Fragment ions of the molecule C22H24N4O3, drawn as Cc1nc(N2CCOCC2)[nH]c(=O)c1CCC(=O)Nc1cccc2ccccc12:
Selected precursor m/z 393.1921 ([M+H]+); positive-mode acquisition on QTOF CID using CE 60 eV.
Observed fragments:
strong (>30%): 208.1086
medium (5-30%): 96.0456 164.0828 178.0982 222.1252
weak (<5%): 110.0610 123.0561 137.0721
